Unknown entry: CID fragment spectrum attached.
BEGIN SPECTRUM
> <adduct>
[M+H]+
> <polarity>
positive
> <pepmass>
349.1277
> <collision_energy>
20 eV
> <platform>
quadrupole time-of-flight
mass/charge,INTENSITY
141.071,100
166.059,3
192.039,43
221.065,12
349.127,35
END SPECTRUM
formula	C17H15F3N4O
smiles	O=C(NCc1ccc2ccccc2c1)Nc1cnn(CC(F)(F)F)c1
